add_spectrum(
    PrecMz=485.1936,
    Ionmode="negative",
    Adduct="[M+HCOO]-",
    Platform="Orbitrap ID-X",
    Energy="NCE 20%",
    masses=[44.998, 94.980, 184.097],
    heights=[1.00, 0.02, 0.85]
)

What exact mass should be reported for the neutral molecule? 440.1947
Which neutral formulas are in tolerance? C19H31F3N2O4S (-0.6 ppm), C15H30FN6O6P (+1.2 ppm), C24H28N2O6 (+1.5 ppm), C16H32F4N2O5S (-3.2 ppm); 86 CHNOPSFCl formulas within 5 ppm
Which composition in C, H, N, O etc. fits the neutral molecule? C24H28N2O6
Major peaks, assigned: 44.998 CHO2-
Give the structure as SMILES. COCCCNC(=O)C1CCC(=O)N(c2ccc3c(c2)OCO3)C1c1ccc(OC)cc1
Which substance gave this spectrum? 1-(2H-1,3-BENZODIOXOL-5-YL)-2-(4-METHOXYPHENYL)-N-(3-METHOXYPROPYL)-6-OXOPIPERIDINE-3-CARBOXAMIDE
